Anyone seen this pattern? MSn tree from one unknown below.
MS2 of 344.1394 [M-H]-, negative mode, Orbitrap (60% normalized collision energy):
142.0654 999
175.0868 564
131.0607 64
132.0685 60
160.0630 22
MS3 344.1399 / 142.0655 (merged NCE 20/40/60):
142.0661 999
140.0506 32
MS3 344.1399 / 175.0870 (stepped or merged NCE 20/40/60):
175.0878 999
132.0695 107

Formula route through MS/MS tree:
C21H18N3O2-, minus C11H10N2O2 gives C10H8N-
C21H18N3O2-, minus C11H7NO gives C10H11N2O-
1. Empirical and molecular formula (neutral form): C21H19N3O2
2. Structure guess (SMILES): CC(=O)N1CCc2cc(NC(=O)Nc3cccc4ccccc34)ccc21
